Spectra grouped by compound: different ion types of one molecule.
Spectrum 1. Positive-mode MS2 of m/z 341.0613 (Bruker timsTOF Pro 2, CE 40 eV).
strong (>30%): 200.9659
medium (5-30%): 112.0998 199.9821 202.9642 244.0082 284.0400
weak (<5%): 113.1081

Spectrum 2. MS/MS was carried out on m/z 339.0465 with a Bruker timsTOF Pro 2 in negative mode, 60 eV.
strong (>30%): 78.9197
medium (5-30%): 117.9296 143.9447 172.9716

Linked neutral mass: 340.0540 from 341.0613 as [M+H]+; 340.0538 from 339.0465 as [M-H]-
- Which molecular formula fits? C13H17BrN4O2
- Interpreted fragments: from the [M+H]+ precursor, 284.0400 C11H15BrN3O+; 244.0082 C8H11BrN3O+; 200.9659 C6H6BrN2O+; 199.9821 C6H7BrN3+; 112.0998 C6H12N2+
- What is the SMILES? CCc1n[nH]c(C(=O)N2CCN(C3CC3)C(=O)C2)c1Br
